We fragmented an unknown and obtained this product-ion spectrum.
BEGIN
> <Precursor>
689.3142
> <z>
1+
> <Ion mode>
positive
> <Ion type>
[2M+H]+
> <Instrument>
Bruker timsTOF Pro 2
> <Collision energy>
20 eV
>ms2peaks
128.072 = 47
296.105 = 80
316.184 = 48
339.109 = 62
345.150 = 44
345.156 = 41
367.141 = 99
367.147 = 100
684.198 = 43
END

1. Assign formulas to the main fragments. 128.072 C6H10NO2+
2. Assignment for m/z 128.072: C6H10NO2+
3. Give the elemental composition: C19H21FN2O3
4. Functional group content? amide, benzene ring, aryl fluoride
5. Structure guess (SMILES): CC(=O)NC(C)(C)C(=O)Nc1cccc(COc2cccc(F)c2)c1
